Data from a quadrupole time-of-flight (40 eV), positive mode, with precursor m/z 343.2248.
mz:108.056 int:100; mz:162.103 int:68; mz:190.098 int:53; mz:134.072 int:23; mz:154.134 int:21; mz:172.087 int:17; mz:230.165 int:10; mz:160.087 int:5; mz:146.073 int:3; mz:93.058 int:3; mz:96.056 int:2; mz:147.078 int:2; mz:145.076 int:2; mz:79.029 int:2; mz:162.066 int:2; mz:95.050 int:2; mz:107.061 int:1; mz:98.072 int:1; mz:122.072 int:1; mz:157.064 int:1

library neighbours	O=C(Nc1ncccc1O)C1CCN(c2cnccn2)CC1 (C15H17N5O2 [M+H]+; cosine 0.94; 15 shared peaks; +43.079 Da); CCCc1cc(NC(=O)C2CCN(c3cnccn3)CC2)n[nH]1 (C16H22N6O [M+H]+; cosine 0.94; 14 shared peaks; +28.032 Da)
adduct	[M+H]+
neutral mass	342.2168
candidate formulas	C20H29F3O (+1.4 ppm), C18H26N6O (+2.1 ppm), C14H32ClFN4O2 (-6.6 ppm), C15H32F2N2O2S (+6.6 ppm), C19H31FO4 (-9.1 ppm); 26 CHNOPSFCl formulas within 10 ppm
formula	C18H26N6O
precursor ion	C18H27N6O+
fragments	190.098 C10H12N3O+, 162.103 C9H12N3+, 154.134 C8H16N3+, 134.072 C7H8N3+, 108.056 C5H6N3+
smiles	CC(C)(C)Cc1cc(NC(=O)C2CCN(c3cnccn3)CC2)[nH]n1
